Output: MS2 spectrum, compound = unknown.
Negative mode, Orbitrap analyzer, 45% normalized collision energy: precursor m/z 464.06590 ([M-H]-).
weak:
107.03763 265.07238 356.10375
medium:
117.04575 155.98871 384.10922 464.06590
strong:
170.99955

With [M-H]- as the ion type, we get M = 464.06590 + 1.0073 = 465.0732.
188 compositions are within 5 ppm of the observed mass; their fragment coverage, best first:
C15H16N9O5PS -0.2 ppm, 100%
C16H15F4N5O5S +0.4 ppm, 100%
C16H16ClN9O4S -0.6 ppm, 100%
C16H22Cl2N5O5P -0.8 ppm, 100%
C21H15N5O6S -2.4 ppm, 100%
Rather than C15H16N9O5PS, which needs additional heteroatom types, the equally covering C21H15N5O6S is selected (-2.4 ppm, RDBE 17).
Peak-by-peak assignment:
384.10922 C21H14N5O3-, loss of sulfur trioxide (O3S)
155.98871 C6H4O3S-, loss of C15H10N5O3
107.03763 C6H5NO-, loss of C15H9N4O5S
Record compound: PHPS1 [C21H15N5O6S] c1(=O)c(N=Nc2ccc(S(=O)(=O)O)cc2)c(-c2ccc([N+](=O)[O-])cc2)[nH]n1-c1ccccc1
